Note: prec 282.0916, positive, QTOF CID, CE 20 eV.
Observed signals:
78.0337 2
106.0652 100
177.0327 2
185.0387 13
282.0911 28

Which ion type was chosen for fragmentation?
[M+H]+
Write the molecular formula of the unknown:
C12H15N3O3S
Which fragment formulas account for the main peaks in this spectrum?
185.0387 C7H9N2O2S+, 106.0652 C7H8N+
Structure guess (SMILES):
Cc1noc(C)c1S(=O)(=O)NC(C)c1ccccn1
Annotated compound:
3,5-dimethyl-N-[1-(pyridin-2-yl)ethyl]-1,2-oxazole-4-sulfonamide
